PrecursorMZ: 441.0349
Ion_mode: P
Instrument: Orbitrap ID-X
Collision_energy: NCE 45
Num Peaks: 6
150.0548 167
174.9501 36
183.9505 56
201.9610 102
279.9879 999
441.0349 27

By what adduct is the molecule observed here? [M+H]+
From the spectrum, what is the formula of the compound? C20H14BrFN4O2
Exercise: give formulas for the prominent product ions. 150.0548 C8H8NO2+
Groups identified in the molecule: aniline nitrogen, benzene ring, imidazole, aryl fluoride, aryl bromide
Any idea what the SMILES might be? Fc1ccc(-c2nc3cnc(Br)cn3c2Nc2ccc3c(c2)OCCO3)cc1
